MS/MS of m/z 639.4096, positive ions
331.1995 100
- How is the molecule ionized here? [2M+Na]+
- Which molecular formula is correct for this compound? C17H28N2O3
- Which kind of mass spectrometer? Bruker timsTOF Pro 2
- Which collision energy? 60 eV
- Collision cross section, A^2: 268.9
